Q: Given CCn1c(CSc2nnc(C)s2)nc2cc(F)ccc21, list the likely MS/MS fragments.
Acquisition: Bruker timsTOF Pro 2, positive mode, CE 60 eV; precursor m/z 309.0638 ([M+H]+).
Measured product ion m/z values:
- +++ [> 30 %]: 177.082 [C10H10FN2+], 175.067 [C10H8FN2+], 149.051 [C8H6FN2+], 137.052 [C7H6FN2+], 122.041, 110.041, 109.045 [C7H6F+], 95.030
- ++ [5–30 %]: 151.067 [C8H8FN2+], 135.048, 83.030
CCS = 167.7
